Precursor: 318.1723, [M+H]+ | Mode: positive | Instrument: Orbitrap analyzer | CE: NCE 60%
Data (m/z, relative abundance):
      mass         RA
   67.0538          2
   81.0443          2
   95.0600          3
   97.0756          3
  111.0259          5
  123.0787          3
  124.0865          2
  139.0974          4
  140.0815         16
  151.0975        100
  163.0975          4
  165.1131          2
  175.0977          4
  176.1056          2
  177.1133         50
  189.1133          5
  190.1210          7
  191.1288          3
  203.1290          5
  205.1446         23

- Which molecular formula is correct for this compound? C16H20FN5O
- Key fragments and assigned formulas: 205.1446 C11H17N4+, 203.1290 C11H15N4+, 190.1210 C10H14N4+, 177.1133 C9H13N4+, 151.0975 C7H11N4+
- Structure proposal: CN(C)c1ccnc(N2CCC(COc3ccc(F)cn3)C2)n1
- Compound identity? 2-(3-{[(5-fluoropyridin-2-yl)oxy]methyl}pyrrolidin-1-yl)-N,N-dimethylpyrimidin-4-amine
